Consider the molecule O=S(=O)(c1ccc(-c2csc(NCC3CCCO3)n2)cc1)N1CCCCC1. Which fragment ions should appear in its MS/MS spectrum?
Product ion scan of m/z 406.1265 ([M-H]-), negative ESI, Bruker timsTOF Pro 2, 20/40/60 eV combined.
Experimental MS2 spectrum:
173.018 / 0.153 | 189.013 / 0.485 | 258.082 / 0.101
321.061 / 0.730 | 406.127 / 1.000
Ion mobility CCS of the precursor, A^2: 207.8
